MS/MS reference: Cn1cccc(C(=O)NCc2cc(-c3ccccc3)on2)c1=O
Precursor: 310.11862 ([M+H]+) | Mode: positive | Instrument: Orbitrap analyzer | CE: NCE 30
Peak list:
154.04954   1.00, 136.03911   0.51, 165.06572   0.07, 105.03326   0.05, 292.10806   0.03
